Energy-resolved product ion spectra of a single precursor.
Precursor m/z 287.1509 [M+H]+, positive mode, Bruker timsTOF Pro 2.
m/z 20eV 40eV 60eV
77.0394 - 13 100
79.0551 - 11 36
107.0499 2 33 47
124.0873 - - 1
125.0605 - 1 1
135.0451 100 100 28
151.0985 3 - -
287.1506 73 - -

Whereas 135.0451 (C8H7O2+) is the most intense fragment under gentle conditions, 77.0394 (C6H5+) prevails under harsh ones.
Fragments	135.0451 C8H7O2+; 107.0499 C7H7O+; 79.0551 C6H7+; 77.0394 C6H5+
Formula	C15H18N4O2
Smiles	Cc1nc(C2CCN(C(=O)c3ccc(C)c(O)c3)C2)n[nH]1
